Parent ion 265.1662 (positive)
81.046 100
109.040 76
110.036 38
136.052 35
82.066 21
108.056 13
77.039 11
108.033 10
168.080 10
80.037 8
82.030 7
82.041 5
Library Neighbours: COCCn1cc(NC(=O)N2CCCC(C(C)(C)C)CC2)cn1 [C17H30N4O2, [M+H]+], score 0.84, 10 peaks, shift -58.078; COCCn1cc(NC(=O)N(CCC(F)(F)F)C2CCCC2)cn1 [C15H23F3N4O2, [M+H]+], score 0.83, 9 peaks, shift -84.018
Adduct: [M+H]+
Neutral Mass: 264.1586
Candidate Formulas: C13H20N4O2 (+1.1 ppm), C8H21ClN8 (+4.4 ppm), C12H25ClN2O2 (-5.8 ppm), C12H24O6 (+6.2 ppm); 7 CHNOPSFCl formulas within 10 ppm
Formula: C13H20N4O2
Precursor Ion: C13H21N4O2+
Fragments: 136.052 C6H6N3O+, 110.036 C4H4N3O+, 109.040 C5H5N2O+, 82.066 C5H8N+, 81.046 C4H5N2+
Rdbe: 6
Groups: methoxy, urea, pyrazole
Name: N-[1-(2-methoxyethyl)-1H-pyrazol-4-yl]-4-methyl-1,2,3,6-tetrahydropyridine-1-carboxamide
Smiles: COCCn1cc(NC(=O)N2CC=C(C)CC2)cn1
Instrument: Bruker timsTOF Pro 2
Collision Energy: 60 eV
Ccs: 168.0
